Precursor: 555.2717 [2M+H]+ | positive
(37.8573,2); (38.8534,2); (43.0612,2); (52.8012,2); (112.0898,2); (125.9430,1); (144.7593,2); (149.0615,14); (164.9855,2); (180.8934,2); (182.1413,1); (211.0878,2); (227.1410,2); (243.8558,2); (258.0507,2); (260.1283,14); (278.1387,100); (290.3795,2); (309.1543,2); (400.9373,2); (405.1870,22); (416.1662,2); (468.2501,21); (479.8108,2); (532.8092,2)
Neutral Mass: 277.1314
Formula: C15H19NO4
Precursor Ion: C30H39N2O8+
Fragments: 278.1387 C15H20NO4+, 260.1283 C15H18NO3+, 149.0615 C9H9O2+
Groups: carboxylic acid, amide, methoxy, benzene ring, piperidine
Smiles: COCc1ccc(C(=O)N2CCCC(C(=O)O)C2)cc1
Instrument: Bruker timsTOF Pro 2
Collision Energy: stepped 20/40/60 eV
Ccs: 215.1
